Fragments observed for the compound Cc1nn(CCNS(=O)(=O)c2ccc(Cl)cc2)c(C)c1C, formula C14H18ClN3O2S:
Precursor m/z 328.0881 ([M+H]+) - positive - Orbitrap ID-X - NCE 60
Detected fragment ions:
m/z (Th)     I(rel)
51.023       3
70.065       3
86.999       3
93.033       3
110.999      3
111.043      3
111.091      75
123.091      40
129.010      42
137.107      7
139.005      100
150.102      3
174.961      43
218.004      3
